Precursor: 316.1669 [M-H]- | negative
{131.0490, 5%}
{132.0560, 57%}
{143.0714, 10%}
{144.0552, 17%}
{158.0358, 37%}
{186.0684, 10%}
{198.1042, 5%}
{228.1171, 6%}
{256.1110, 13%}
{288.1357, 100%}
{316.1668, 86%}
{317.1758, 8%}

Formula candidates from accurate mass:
C17H23N3O3 (+0.7 ppm), C11H25F2N3O5 (-6.5 ppm), C13H19N9O (+9.2 ppm), C14H27N3O3S (-9.9 ppm); 23 CHNOPSFCl formulas within 10 ppm
So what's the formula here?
C17H23N3O3
Which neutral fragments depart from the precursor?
C2H4 (ethylene) to 288.1357
Which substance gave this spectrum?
N-(1-ethyl-1H-1,3-benzodiazol-2-yl)-4-(methoxymethyl)oxane-4-carboxamide
Write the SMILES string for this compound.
c1cccc2nc(NC(=O)C3(COC)CCOCC3)n(CC)c12
MS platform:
Bruker timsTOF Pro 2
CE:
40 eV
Collision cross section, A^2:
177.7
